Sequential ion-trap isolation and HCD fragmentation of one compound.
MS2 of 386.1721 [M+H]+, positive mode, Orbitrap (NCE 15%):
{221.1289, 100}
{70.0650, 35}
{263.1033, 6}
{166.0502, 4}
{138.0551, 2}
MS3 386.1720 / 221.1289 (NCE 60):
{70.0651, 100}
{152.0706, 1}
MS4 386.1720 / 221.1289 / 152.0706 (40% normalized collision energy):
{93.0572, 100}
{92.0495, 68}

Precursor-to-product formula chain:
C20H24N3O5+, minus C8H7NO3 gives C12H17N2O2+, minus C4H7N gives C8H10NO2+
1. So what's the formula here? C20H23N3O5
2. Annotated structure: O=C(NC(C)C(=O)N1CCCC1C(=O)Nc1ccc(OC)cc1)c1ccco1
